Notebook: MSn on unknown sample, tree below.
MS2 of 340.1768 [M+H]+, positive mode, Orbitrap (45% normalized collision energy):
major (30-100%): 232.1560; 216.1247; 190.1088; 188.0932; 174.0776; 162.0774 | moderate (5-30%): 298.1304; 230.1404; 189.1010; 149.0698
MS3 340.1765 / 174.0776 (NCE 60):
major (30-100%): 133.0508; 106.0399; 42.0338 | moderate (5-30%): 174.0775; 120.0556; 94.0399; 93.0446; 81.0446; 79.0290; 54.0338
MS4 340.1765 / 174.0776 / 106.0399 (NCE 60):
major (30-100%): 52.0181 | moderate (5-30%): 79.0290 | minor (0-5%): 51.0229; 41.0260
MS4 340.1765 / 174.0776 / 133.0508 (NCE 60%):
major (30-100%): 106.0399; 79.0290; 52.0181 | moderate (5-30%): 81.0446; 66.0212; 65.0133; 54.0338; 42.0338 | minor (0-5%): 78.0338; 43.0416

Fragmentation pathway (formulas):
C18H22N5O2+, minus C10H14O2 gives C8H8N5+, minus C2H3N gives C6H5N4+
Q: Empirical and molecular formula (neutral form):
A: C18H21N5O2
Q: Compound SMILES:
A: CCCN(CC1COc2ccccc2O1)c1ncnc2c1ncn2C
